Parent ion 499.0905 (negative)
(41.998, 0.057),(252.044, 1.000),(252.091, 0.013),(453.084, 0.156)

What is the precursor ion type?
[M+HCOO]-
Formula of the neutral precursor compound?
C19H17F3N4O4S
Which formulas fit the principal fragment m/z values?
453.084 C19H16F3N4O4S-, 41.998 CNO-
Name:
5-[4-(DIMETHYLSULFAMOYL)PHENYL]-N-{[4-(TRIFLUOROMETHYL)PHENYL]METHYL}-1,3,4-OXADIAZOLE-2-CARBOXAMIDE
Putative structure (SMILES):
CN(C)S(=O)(=O)c1ccc(-c2nnc(C(=O)NCc3ccc(C(F)(F)F)cc3)o2)cc1
Which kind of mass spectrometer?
Orbitrap ID-X
Which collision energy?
NCE 15%
